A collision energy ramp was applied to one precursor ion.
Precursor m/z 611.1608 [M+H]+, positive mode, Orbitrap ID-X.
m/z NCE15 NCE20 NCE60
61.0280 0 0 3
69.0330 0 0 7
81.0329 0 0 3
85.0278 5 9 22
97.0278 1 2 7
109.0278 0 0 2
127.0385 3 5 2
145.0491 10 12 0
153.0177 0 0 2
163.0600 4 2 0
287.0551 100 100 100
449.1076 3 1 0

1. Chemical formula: C27H30O16
2. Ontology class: Phenylpropanoids and polyketides > Flavonoids
3. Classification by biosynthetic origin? Shikimates and Phenylpropanoids / Flavonoids / Flavonols
4. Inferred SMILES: O=c1c(OC2OC(COC3OC(CO)C(O)C(O)C3O)C(O)C(O)C2O)c(-c2ccc(O)cc2)oc2cc(O)cc(O)c12
5. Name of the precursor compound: Kaempferol 3-O-gentiobioside
